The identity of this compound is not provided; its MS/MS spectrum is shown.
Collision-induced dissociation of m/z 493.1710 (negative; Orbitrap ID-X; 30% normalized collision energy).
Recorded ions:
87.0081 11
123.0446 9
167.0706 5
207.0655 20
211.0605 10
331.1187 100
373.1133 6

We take [M-H]-, so the intact neutral weighs 493.1710 + 1.0073 = 494.1783 Da.
Exam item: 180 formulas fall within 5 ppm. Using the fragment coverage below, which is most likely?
C22H32F2O8S -0.6 ppm, 100%
C18H23FN10O6 -0.7 ppm, 100%
C24H30O11 -1.1 ppm, 100%
Fragment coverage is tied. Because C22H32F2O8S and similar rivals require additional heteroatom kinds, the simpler C24H30O11 is chosen (-1.1 ppm; RDBE 10).
Explaining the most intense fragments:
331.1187 C18H19O6-, loss of an anhydrohexose (C6H10O5)
211.0605 C10H11O5-, loss of C14H18O6
207.0655 C11H11O4-, loss of C13H18O7
123.0446 C7H7O2-, loss of C17H22O9
87.0081 C3H3O3-, loss of C21H26O8
Spectrum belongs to Syringopicroside (C24H30O11); structure given as C(=O)(OCCc1ccc(O)cc1)C1=COC(OC2OC(CO)C(O)C(O)C2O)C2C(C)C(=O)CC12.
Classification: Lipids and lipid-like molecules / Prenol lipids
Family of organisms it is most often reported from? Oleaceae
